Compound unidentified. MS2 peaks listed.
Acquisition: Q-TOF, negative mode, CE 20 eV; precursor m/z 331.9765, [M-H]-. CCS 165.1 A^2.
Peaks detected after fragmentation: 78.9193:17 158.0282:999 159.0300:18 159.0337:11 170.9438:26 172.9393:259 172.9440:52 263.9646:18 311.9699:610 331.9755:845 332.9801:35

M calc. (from [M-H]-): 331.9765 + 1.0073 = 332.9838 Da
The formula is C12H13BrFNO2S (+1.0 ppm, RDBE 6).
Interpreting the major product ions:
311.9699 C12H11BrNO2S-, loss of hydrogen fluoride (FH)
172.9393 C6H3BrF-, loss of C6H9NO2S
158.0282 C6H8NO2S-, loss of C6H4BrF
The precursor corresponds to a C12H13BrFNO2S species with structure C1SCCC1(O)CNC(=O)c1cc(Br)ccc1F.
Stereo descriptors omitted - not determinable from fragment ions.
